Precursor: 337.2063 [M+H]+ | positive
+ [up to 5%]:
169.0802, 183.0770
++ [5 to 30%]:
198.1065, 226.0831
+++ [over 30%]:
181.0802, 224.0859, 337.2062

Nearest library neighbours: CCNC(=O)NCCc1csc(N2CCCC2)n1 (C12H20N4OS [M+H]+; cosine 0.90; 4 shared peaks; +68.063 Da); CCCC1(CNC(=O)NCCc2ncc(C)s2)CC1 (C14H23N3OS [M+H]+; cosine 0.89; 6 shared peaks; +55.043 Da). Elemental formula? C17H28N4OS. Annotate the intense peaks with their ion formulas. 224.0859 C10H14N3OS+; 198.1065 C9H16N3S+; 181.0802 C9H13N2S+. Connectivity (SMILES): c1sc(N2CCCC2)nc1CCNC(=O)NC1CCCC(C)C1. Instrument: Bruker timsTOF Pro 2. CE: 20 eV. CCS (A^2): 186.4.
